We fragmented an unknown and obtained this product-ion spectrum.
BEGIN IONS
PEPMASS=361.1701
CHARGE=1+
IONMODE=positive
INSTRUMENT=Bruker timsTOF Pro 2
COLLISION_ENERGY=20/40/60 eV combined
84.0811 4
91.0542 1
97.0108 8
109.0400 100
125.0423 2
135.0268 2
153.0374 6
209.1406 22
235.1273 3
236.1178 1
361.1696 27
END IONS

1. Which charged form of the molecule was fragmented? [M+H]+
2. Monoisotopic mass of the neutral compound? 360.1620
3. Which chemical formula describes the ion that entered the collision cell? C18H25N4O2S+
4. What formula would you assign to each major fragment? 209.1406 C10H17N4O+, 153.0374 C8H9OS+, 109.0400 C5H5N2O+, 97.0108 C5H5S+, 84.0811 C5H10N+
5. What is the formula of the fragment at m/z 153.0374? C8H9OS+
6. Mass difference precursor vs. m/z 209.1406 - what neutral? C8H8OS
7. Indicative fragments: 84.0811 = tetrahydropyridinium (piperidine type)
8. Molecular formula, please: C18H24N4O2S
9. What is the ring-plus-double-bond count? 9
10. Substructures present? amide, piperidine, thiophene, pyrazole
11. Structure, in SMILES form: O=C(NC1CCN(C(=O)CCCc2cccs2)CC1)c1cnn(C)c1
